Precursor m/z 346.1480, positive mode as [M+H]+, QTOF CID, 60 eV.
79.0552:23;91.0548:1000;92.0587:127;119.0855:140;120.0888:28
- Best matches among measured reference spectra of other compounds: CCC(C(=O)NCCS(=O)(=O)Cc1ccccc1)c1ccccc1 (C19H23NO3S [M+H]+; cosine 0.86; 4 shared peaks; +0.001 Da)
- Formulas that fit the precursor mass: C12H23N7OS2 (+0.5 ppm), C19H23NO3S (+2.5 ppm), C12H20FN7O2S (+7.0 ppm); 58 CHNOPSFCl formulas within 10 ppm
- Proposed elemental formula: C19H23NO3S
- Which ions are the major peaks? 119.0855 C9H11+, 91.0548 C7H7+
- Diagnostic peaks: 91.0548 = benzyl/tropylium
- Degree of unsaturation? 9
- SMILES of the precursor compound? CC(C)(C(=O)NCCS(=O)(=O)Cc1ccccc1)c1ccccc1
